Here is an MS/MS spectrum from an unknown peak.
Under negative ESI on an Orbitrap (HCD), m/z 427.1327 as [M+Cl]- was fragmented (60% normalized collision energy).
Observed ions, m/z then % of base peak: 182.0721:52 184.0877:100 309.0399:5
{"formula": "C25H20N4O", "smiles": "Cc1ncc(NC(=O)NC2c3ccccc3-c3ccccc32)c(-c2ccccc2)n1", "name": "TrkA-IN-1"}
